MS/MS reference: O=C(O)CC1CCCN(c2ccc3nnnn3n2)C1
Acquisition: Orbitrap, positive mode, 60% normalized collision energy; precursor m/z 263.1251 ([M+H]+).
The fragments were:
54.034 (43, C3H4N+), 66.034 (11, C4H4N+), 67.054 (21, C5H7+), 70.065 (10, C4H8N+), 79.054 (23, C6H7+), 80.049 (13, C5H6N+), 81.070 (29, C6H9+), 85.064 (15, C5H9O+), 91.054 (10, C7H7+), 96.080 (10, C6H10N+), 120.081 (15), 180.102 (100)
